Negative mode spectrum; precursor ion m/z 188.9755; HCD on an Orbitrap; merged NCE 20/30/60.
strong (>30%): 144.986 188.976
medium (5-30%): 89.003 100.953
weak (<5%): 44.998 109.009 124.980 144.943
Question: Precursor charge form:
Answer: [M-H]-
Question: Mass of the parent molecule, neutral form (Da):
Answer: 189.9833
Question: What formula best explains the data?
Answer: C7H4ClFO3
Question: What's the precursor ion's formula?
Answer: C7H3ClFO3-
Question: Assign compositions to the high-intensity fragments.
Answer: 144.986 C6H3ClFO-; 109.009 C6H2FO-; 89.003 C6HO-
Question: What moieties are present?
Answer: carboxylic acid; phenol; benzene ring; aryl fluoride; aryl chloride
Question: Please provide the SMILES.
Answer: O=C(O)c1cc(F)c(O)c(Cl)c1
Question: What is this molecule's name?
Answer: 3-chloro-5-fluoro-4-hydroxybenzoic acid
